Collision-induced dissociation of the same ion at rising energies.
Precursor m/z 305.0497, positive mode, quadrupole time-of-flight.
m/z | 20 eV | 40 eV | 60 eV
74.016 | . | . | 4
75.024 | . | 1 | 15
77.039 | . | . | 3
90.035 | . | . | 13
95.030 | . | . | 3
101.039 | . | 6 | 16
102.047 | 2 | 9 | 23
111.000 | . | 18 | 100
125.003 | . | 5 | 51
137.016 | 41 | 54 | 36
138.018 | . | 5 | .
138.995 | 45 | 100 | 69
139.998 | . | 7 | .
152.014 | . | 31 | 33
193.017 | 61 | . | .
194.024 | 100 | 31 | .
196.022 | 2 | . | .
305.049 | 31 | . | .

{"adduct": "[M+H]+", "fragments": "193.017 C9H6ClN2O+; 111.000 C6H4Cl+", "formula": "C15H10ClFN2O2", "smiles": "Fc1ccccc1OCc1nnc(-c2ccc(Cl)cc2)o1"}
